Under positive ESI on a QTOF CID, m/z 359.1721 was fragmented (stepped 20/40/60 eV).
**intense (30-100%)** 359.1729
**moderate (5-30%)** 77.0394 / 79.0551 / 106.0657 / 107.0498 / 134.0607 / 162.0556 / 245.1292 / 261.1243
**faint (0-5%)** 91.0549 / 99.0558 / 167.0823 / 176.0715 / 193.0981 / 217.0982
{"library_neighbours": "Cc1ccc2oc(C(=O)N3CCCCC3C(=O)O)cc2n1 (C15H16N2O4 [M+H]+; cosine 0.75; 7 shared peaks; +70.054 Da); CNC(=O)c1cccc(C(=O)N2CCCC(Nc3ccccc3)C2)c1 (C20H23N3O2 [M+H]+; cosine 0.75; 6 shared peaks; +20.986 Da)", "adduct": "[M+H]+", "neutral_mass": "358.1641", "formula": "C18H22N4O4", "groups": "amide; pyridine; pyrazole", "smiles": "CN(C(=O)c1cc(C2CC2)[nH]c(=O)c1)C1COCC1Oc1cnn(C)c1"}
